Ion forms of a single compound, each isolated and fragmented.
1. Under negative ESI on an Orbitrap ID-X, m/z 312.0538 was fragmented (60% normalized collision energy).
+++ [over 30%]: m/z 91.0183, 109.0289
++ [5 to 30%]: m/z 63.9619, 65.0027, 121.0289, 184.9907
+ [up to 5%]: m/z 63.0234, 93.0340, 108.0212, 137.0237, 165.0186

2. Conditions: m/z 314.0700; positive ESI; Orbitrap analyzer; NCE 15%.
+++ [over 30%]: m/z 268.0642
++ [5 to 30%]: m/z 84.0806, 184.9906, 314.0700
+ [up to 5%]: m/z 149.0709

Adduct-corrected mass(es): 313.0611 from 312.0538 as [M-H]-, 313.0627 from 314.0700 as [M+H]+.
- Formula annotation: C13H15NO6S
- Give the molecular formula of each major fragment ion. from the [M+H]+ precursor, 268.0642 C12H14NO4S+, 184.9906 C7H5O4S+, 84.0806 C5H10N+
- SMILES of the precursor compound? c1cc(S(=O)(=O)N2C(C)CCC2C(=O)O)cc2c1OCO2
